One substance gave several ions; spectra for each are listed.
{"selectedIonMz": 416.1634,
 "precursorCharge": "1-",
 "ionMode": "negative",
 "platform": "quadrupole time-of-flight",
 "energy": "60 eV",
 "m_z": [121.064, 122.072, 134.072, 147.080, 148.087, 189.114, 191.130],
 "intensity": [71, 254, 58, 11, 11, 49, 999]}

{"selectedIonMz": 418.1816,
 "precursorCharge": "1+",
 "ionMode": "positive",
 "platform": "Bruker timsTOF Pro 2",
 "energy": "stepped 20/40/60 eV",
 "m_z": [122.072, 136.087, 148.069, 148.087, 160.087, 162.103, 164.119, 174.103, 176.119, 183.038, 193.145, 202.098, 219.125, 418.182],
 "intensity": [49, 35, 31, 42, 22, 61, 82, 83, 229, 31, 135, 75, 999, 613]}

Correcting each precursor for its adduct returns 417.1707 from 416.1634 as [M-H]-; 417.1743 from 418.1816 as [M+H]+.
Chemical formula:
C21H25ClFN5O
Assign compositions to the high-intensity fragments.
from the [M-H]- precursor, 191.130 C10H15N4-; 189.114 C10H13N4-; 134.072 C7H8N3-; 122.072 C6H8N3-
2D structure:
O=C(NCC1(c2ccc(F)cc2Cl)CC1)N1CCCC(c2n[nH]c(C3CC3)n2)C1
